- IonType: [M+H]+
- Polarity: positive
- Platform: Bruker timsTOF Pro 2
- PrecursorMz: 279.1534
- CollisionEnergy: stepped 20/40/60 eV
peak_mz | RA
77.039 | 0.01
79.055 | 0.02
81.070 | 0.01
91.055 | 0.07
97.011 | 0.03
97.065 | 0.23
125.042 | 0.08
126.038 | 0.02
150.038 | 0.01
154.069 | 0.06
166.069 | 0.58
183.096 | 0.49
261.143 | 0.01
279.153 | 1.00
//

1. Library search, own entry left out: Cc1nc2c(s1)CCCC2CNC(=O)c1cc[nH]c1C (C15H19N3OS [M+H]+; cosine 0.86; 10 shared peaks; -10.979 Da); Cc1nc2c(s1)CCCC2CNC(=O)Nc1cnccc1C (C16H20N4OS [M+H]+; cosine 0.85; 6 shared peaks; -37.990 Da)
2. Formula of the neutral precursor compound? C15H22N2OS
3. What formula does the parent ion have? C15H23N2OS+
4. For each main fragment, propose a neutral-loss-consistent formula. 183.096 C9H15N2S+; 166.069 C9H12NS+; 154.069 C8H12NS+; 125.042 C7H9S+; 97.065 C6H9O+; 97.011 C5H5S+
5. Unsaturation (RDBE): 6
6. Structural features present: amide, thiazole
7. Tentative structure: Cc1nc2c(s1)CCCC2CNC(=O)C1CC1(C)C
8. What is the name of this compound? 2,2-dimethyl-N-[(2-methyl-4,5,6,7-tetrahydro-1,3-benzothiazol-4-yl)methyl]cyclopropane-1-carboxamide
